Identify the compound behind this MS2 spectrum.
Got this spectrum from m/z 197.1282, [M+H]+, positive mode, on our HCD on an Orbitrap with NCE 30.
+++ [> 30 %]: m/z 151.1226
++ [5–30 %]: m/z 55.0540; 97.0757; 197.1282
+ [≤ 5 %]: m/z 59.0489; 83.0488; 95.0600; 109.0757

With [M+H]+ as the ion type, we get M = 197.1282 - 1.0073 = 196.1209.
Got 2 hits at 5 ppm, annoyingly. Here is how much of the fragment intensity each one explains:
C10H16N2O2 -1.3 ppm, 100%
C5H17ClN6 +3.1 ppm, 0%
C10H16N2O2 explains m/z 151.1226 as C9H15N2+, a fragment for which C5H17ClN6 has no subformula.
The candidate C10H16N2O2 wins on explained fragment intensity; error -1.3 ppm, RDBE 4.
MS2 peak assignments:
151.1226 C9H15N2+, loss of formic acid (or H2O + CO) (CH2O2)
97.0757 C5H9N2+, loss of C5H8O2
55.0540 C4H7+, loss of C6H10N2O2
Substructure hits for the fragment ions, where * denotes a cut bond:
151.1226 *C(C(C)C)n1nc(C)cc1C
97.0757 *n1nc(C)cc1C
55.0540 *C(*)C(C)C
Candidate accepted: Cc1cc(C)n(C(C(=O)O)C(C)C)n1, C10H16N2O2.
